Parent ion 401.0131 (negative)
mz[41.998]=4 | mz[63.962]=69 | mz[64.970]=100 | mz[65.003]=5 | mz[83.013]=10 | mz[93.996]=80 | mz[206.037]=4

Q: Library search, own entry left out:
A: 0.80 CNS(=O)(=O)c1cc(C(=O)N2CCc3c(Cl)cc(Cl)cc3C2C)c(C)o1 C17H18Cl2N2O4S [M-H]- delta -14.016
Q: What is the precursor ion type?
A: [M-H]-
Q: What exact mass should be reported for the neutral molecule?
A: 402.0208
Q: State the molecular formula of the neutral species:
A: C16H16Cl2N2O4S
Q: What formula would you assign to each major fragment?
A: 93.996 CH4NO2S-; 65.003 C4HO-; 64.970 HO2S-; 63.962 O2S-; 41.998 CNO-
Q: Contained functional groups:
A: amide; sulfonamide; benzene ring; furan; aryl chloride
Q: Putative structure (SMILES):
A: CNS(=O)(=O)c1cc(C(=O)N2CCc3c(Cl)cc(Cl)cc3C2)c(C)o1
Q: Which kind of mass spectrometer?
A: Orbitrap ID-X
Q: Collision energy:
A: NCE 60%
